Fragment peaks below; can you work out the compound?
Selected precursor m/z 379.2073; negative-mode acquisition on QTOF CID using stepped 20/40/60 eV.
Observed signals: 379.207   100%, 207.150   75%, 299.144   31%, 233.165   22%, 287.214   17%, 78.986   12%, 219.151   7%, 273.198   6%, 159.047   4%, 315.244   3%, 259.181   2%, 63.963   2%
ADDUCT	[M-H]-
NEUTRAL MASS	380.2134
PRECURSOR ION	C20H31N2O3S-
FRAGMENTS	299.144 C14H23N2O3S-, 287.214 C18H27N2O-, 233.165 C14H21N2O-, 207.150 C12H19N2O-, 78.986 CH3O2S-
FORMULA	C20H32N2O3S
RDBE	6
GROUPS	amide; tertiary amine
SMILES	O=C(CN1CCS(=O)(=O)CC1C1CCC1)NC1C2CC3CC(C2)CC1C3
NAME	N-(adamantan-2-yl)-2-(3-cyclobutyl-1,1-dioxo-1lambda6-thiomorpholin-4-yl)acetamide
